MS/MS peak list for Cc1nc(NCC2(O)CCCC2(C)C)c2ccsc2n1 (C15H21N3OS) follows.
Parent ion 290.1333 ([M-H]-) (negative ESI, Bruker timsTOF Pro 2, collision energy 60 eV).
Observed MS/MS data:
107.991 (100), 121.994 (56), 89.014 (53), 149.018 (50, C7H5N2S-), 81.976 (48), 164.029 (27, C7H6N3S-), 147.997 (24, C6H2N3S-), 163.020 (16)
